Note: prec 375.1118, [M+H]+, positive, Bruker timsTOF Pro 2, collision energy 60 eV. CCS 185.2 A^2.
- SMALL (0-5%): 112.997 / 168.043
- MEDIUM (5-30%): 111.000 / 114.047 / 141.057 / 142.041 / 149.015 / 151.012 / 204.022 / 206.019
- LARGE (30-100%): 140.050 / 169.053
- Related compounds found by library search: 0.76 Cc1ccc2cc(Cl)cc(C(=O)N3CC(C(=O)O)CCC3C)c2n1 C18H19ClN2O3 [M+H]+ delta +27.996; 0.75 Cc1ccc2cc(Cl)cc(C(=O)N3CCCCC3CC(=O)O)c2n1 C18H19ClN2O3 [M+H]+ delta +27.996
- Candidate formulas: C16H26Cl2F2OS (-1.1 ppm), C10H18N10O2S2 (-2.8 ppm), C19H19ClN2O4 (+3.2 ppm), C9H20Cl2F4N6O (+8.9 ppm); 138 CHNOPSFCl formulas within 10 ppm
- Provide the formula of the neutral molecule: C19H19ClN2O4
- Fragment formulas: 204.022 C11H7ClNO+, 141.057 C10H7N+, 140.050 C10H6N+, 111.000 C6H4Cl+
- Structure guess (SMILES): O=C(c1cc(Oc2ccccc2Cl)ccn1)N(C1CC1)C1COCC1O
